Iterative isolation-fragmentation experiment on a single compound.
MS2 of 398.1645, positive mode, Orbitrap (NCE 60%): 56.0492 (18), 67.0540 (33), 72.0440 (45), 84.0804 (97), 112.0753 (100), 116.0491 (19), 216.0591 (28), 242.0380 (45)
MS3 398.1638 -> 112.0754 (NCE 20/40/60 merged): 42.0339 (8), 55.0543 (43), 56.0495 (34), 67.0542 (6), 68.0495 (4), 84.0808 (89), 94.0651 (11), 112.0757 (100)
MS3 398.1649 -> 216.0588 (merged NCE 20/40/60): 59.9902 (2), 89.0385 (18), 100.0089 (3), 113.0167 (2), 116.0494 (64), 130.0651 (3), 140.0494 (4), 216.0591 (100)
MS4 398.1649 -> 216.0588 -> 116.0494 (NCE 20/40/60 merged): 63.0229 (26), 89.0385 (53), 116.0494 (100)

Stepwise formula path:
C20H24N5O2S+ -(C14H14N4OS)-> C6H10NO+
C20H24N5O2S+ -(C9H14N2O2)-> C11H10N3S+ -(C3H4N2S)-> C8H6N+
Precursor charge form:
[M+H]+
Assigned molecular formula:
C20H23N5O2S
Resolved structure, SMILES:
CN(C)C(=O)N1CCC(C(=O)Nc2ncc(Cc3ccc(C#N)cc3)s2)CC1
